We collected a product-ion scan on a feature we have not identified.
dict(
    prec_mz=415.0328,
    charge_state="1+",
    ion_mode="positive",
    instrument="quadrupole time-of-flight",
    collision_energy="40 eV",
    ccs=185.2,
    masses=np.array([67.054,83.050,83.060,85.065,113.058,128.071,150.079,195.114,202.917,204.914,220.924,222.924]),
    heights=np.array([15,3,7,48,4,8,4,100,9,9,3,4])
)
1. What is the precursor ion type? [M+H]+
2. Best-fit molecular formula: C16H19BrN2O4S
3. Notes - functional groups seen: benzene ring, aryl bromide
4. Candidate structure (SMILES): CC(C)(c1noc(C2CCOCC2)n1)S(=O)(=O)c1ccc(Br)cc1
5. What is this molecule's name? 3-[2-(4-bromobenzenesulfonyl)propan-2-yl]-5-(oxan-4-yl)-1,2,4-oxadiazole
